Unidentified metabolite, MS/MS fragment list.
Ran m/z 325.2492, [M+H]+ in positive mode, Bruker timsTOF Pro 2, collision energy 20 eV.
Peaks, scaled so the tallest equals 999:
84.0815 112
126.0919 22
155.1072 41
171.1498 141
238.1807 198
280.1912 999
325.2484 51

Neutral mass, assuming [M+H]+: 325.2492 - 1.0073 = 324.2419 Da.
Mass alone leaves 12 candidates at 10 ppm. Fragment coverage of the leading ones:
C11H32N8OS -0.2 ppm, 99%
C18H32N2O3 +1.9 ppm, 100%
C12H33N6O2P +5.1 ppm, 96%
Fragment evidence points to C18H32N2O3; deviation +1.9 ppm, 4 rings plus double bonds.
Key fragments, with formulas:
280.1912 C16H26NO3+, loss of dimethylamine or ethylamine (C2H7N)
238.1807 C14H24NO2+, loss of C4H9NO
171.1498 C9H19N2O+, loss of C9H14O2
155.1072 C9H15O2+, loss of C9H18N2O
84.0815 C5H10N+, loss of C13H23NO3; tetrahydropyridinium (piperidine type)
Substructure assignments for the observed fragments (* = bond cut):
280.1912 *C(=O)CC1CCCCN1C(=O)CC1CCOC(CC)C1
238.1807 *C1CCCCN1C(=O)CC1CCOC(CC)C1
171.1498 *N1CCCCC1CC(=O)NCC
155.1072 *C(=O)CC1CCOC(CC)C1
Taken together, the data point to CCNC(=O)CC1CCCCN1C(=O)CC1CCOC(CC)C1 (C18H32N2O3).
